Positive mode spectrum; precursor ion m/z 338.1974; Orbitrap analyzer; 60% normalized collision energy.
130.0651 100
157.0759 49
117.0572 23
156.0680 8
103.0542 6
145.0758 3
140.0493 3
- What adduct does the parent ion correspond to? [M+H]+
- So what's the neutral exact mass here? 337.1903
- Candidate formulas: C19H23N5O (-0.4 ppm), C14H23F4N5 (+3.5 ppm), C18H27NO5 (+3.6 ppm), C16H29F2NO2S (+4.2 ppm); 11 CHNOPSFCl formulas within 5 ppm
- What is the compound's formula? C19H23N5O
- What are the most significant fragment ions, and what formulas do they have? 157.0759 C10H9N2+, 130.0651 C9H8N+, 117.0572 C8H7N+
- What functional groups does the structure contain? alcohol, secondary amine, benzene ring, pyrazole
- Can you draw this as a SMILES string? OC1CC(Cn2cccn2)CC1NCc1ccnn1-c1ccccc1
